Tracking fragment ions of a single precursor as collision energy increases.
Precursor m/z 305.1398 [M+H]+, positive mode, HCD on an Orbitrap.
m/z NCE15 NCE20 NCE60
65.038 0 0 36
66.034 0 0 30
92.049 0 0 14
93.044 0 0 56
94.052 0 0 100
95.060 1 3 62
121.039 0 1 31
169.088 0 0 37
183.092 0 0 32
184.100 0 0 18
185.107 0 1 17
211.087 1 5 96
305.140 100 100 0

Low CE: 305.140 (C18H17N4O+) most intense. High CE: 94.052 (C5H6N2+) most intense.
Formula	C18H16N4O
Smiles	Cc1nnccc1C(=O)Nc1ccc(Cc2ccncc2)cc1
